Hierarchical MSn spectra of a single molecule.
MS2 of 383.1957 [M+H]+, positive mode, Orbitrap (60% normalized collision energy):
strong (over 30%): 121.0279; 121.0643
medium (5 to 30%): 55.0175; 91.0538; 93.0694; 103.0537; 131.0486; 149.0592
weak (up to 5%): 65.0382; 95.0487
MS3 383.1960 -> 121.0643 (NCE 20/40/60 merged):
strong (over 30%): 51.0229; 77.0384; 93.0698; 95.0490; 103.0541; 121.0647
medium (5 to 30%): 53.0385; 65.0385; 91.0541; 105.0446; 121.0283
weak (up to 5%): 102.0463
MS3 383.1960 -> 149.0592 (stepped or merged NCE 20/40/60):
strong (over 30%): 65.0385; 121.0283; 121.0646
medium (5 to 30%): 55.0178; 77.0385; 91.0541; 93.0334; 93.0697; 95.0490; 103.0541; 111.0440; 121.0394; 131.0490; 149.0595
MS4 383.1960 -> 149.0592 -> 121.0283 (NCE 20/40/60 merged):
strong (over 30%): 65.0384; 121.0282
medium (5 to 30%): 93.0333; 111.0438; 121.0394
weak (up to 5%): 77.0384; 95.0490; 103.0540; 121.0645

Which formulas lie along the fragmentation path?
C22H27N2O4+ -(C14H18N2O3)-> C8H9O+
C22H27N2O4+ -(C13H18N2O2)-> C9H9O2+ -(C2H4)-> C7H5O2+
{"formula": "C22H26N2O4", "smiles": "CCOc1ccc(N2CC(CNC(=O)c3ccccc3OCC)CC2=O)cc1"}
